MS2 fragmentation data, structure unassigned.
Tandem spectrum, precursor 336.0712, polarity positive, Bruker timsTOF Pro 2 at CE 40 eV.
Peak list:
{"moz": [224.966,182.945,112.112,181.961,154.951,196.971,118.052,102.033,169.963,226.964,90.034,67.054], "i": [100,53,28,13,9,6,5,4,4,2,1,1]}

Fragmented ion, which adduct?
[M+H]+
Give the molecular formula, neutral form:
C15H18BrN3O
Report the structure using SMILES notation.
CC(C1CC1)N(C)Cc1nnc(-c2ccccc2Br)o1
